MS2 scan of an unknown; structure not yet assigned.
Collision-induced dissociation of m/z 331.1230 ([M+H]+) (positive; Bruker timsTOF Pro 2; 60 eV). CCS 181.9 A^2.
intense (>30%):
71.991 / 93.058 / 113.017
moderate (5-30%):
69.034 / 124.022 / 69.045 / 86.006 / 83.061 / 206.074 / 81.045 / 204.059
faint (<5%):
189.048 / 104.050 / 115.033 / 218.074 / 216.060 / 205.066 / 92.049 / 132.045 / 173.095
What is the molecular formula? C16H18N4O2S. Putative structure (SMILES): Cn1ccnc1Sc1ccc(NC(=O)CNC(=O)C2CC2)cc1.
